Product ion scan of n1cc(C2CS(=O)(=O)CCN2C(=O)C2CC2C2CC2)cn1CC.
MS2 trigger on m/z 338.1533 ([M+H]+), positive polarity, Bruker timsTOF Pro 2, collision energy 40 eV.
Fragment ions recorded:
#1 79.055[37] = C6H7+
#2 81.071[100] = C6H9+
#3 95.061[9] = C5H7N2+
#4 109.066[18] = C7H9O+
#5 109.077[7] = C6H9N2+
#6 121.077[7] = C7H9N2+
#7 122.085[6] = C7H10N2+
#8 123.093[43] = C7H11N2+
#9 135.092[8] = C8H11N2+
#10 230.096[21] = C9H16N3O2S+
#11 338.154[32] = C16H24N3O3S+
CCS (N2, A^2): 187.7
